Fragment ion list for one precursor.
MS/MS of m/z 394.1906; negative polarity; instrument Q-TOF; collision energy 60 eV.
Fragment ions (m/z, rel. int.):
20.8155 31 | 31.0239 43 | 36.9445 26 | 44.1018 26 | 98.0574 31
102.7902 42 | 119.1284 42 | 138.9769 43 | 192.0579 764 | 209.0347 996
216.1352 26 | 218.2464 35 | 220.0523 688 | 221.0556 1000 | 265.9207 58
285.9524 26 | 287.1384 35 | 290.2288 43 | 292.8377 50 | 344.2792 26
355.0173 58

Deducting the [M-H]- adduct from the precursor gives 394.1906 + 1.0073 = 395.1979 Da.
formula_candidates=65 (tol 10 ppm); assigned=C21H25N5O3; error=+5.4 ppm; rdbe=12
Taking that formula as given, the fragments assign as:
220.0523 C13H6N3O-, loss of C8H18N2O2
209.0347 C12H5N2O2-, loss of C9H19N3O
192.0579 C12H6N3-, loss of C9H18N2O3
Product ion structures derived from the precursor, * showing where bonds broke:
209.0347 *C(=O)c1c[nH]nc1-c1cc2ccccc2o1
Hit: 2-{4-[3-(1-benzofuran-2-yl)-1H-pyrazole-4-carbonyl]piperazin-1-yl}-N-(propan-2-yl)acetamide, C21H25N5O3, C(=O)(CN1CCN(C(=O)c2c[nH]nc2-c2cc3ccccc3o2)CC1)NC(C)C
